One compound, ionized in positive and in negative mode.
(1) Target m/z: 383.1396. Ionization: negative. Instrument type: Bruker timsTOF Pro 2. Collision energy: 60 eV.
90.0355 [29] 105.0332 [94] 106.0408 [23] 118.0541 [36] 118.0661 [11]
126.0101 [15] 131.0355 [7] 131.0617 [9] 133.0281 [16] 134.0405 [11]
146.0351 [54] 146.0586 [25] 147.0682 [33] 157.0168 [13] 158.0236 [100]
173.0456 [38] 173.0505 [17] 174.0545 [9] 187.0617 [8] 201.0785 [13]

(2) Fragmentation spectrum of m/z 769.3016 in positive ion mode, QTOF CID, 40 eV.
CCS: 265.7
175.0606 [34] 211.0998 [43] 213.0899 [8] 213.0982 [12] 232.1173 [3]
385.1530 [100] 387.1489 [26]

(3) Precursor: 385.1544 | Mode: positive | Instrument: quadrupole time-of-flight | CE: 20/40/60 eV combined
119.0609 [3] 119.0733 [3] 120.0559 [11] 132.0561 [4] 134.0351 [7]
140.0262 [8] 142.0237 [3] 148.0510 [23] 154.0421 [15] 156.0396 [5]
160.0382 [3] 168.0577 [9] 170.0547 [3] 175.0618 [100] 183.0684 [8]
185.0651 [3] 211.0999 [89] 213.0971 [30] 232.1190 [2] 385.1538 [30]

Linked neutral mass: 384.1469 from 383.1396 as [M-H]-; 384.1472 from 769.3016 as [2M+H]+; 384.1471 from 385.1544 as [M+H]+
Neutral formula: C19H21ClN6O. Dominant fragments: from the [M-H]- precursor, 201.0785 C10H9N4O-, 147.0682 C7H7N4-, 146.0351 C7H4N3O-, 106.0408 C5H4N3-, 90.0355 C6H4N-. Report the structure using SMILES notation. Cn1cc(-c2n[nH]cc2C(=O)N2CCCN(c3ccccc3Cl)CC2)cn1.
